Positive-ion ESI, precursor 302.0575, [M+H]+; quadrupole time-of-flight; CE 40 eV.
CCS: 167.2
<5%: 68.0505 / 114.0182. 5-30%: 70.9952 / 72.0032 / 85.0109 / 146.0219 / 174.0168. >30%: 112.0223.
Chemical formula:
C12H10F3N3OS
Can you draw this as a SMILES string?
Cc1csc(CNC(=O)c2ccc(C(F)(F)F)nc2)n1
